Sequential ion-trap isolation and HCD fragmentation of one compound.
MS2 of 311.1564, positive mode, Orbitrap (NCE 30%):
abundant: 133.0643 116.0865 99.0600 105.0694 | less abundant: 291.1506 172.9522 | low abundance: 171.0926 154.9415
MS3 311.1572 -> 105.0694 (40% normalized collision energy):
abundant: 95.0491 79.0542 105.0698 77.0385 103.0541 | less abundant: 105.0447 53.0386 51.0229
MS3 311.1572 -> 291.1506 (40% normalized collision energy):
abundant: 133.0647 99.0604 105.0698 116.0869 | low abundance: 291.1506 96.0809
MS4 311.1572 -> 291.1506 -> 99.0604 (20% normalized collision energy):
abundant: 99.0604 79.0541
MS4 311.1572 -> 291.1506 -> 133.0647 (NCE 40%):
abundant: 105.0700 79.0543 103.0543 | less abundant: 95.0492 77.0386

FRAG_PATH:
C16H21F2N2O2+ -(C8H12F2N2O2)-> C8H9+
C16H21F2N2O2+ -(FH)-> C16H20FN2O2+ -(C10H12N2O2)-> C6H8F+
C16H21F2N2O2+ -(FH)-> C16H20FN2O2+ -(C7H11FN2O)-> C9H9O+
State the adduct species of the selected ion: [M+H]+
Assigned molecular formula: C16H20F2N2O2
Predicted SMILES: FC1(F)CCC(NC(=O)NCc2ccc3c(c2)COC3)CC1
